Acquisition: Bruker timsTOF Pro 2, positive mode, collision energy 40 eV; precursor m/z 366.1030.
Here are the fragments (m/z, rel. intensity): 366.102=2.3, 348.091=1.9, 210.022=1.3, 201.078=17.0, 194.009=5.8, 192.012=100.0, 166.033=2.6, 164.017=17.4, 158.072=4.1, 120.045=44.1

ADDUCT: [M+H]+
PRECURSOR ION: C18H16N5O2S+
FORMULA: C18H15N5O2S
SMILES: Cc1ccc(-c2nc(C(=O)Nc3cccc(-c4nncn4C)c3)cs2)o1
